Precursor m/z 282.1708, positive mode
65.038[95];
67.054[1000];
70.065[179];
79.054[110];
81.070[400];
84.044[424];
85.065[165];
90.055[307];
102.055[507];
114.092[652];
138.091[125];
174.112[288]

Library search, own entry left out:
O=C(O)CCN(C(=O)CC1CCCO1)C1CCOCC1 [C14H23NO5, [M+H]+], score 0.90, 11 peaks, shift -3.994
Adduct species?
[M+H]+
Molecular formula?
C15H23NO4
Ion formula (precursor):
C15H24NO4+
Fragment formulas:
114.092 C6H12NO+, 102.055 C4H8NO2+, 84.044 C4H6NO+, 81.070 C6H9+, 67.054 C5H7+
Suggested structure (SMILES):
C(=O)(O)CCN(C(=O)CC1C=CCC1)C1CCOCC1
MS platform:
Bruker timsTOF Pro 2
Collision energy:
40 eV
CCS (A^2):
164.6
